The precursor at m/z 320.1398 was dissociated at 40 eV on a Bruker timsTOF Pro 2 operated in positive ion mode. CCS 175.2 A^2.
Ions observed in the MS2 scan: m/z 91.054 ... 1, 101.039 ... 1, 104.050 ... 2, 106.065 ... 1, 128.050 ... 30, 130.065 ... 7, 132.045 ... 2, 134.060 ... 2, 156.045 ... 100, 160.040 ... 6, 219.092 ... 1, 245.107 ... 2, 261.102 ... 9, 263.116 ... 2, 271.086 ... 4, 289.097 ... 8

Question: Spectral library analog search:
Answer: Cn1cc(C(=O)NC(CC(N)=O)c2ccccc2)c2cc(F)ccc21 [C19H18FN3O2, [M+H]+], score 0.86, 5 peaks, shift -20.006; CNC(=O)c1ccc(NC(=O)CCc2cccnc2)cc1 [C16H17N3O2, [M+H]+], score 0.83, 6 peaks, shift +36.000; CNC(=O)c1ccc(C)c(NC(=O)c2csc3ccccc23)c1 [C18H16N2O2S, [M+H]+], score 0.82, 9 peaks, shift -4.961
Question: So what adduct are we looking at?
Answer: [M+H]+
Question: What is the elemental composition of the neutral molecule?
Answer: C19H17N3O2
Question: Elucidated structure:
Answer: CNC(=O)c1cccc(NC(=O)c2ccc3ncccc3c2)c1C
